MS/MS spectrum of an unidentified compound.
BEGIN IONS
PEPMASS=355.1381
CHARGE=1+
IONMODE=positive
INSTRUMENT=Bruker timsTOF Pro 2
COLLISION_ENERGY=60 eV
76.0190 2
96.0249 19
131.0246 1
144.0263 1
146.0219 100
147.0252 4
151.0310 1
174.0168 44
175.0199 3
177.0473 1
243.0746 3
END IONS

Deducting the [M+H]+ adduct from the precursor gives 355.1381 - 1.0073 = 354.1308 Da.
Of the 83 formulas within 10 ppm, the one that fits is C16H17F3N4O2 (+1.3 ppm, RDBE 9).
Consistent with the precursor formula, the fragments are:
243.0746 C11H10F3N2O+, loss of C5H8N2O
174.0168 C7H3F3NO+, loss of C9H15N3O
146.0219 C6H3F3N+, loss of C10H15N3O2
Candidate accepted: Cc1cc(CN2CCN(C(=O)c3cccnc3C(F)(F)F)CC2)on1, C16H17F3N4O2.
